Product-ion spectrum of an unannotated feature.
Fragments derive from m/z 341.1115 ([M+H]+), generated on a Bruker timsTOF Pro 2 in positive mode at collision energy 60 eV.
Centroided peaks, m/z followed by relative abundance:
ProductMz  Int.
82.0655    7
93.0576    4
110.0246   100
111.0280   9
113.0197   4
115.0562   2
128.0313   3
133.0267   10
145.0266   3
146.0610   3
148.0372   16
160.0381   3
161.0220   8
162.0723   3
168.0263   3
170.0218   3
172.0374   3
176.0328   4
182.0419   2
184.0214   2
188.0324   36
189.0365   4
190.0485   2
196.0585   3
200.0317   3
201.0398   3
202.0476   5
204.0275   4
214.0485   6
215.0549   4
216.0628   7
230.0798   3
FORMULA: C16H15F3N2O3
SMILES: O=C(c1cc(C)on1)N1CC(C)(C)Oc2ccc(C(F)(F)F)cc21
NAME: 2,2-dimethyl-4-(5-methyl-1,2-oxazole-3-carbonyl)-6-(trifluoromethyl)-3,4-dihydro-2H-1,4-benzoxazine
